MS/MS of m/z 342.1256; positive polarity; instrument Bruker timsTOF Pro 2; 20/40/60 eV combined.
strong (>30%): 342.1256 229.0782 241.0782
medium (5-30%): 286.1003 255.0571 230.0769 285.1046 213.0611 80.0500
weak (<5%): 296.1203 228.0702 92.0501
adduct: [M+H]+
formula: C18H16FN3O3
smiles: c1(NC(=O)CNC(=O)CC)ccc2nc(-c3ccc(F)cc3)oc2c1
